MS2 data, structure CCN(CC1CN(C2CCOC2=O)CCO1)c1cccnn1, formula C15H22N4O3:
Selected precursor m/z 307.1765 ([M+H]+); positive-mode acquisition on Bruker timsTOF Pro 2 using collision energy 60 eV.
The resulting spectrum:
TALL [above 30% of base peak]: 180.1135 [C9H14N3O+]	162.1029 [C9H12N3+]	148.0873 [C8H10N3+]	136.0876 [C7H10N3+]	134.0711 [C7H8N3+]	120.0560 [C6H6N3+]	108.0558 [C5H6N3+]	107.0606 [C6H7N2+]	96.0560 [C4H6N3+]	81.0450 [C4H5N2+]. MEDIUM [5-30%]: 178.0979 [C9H12N3O+]	150.1025 [C8H12N3+]	133.0636	132.0551 [C7H6N3+]	122.0721 [C6H8N3+]	100.0394 [C4H6NO2+]	95.0598	94.0526	80.0497 [C5H6N+]	72.0444 [C3H6NO+].
CCS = 166.5
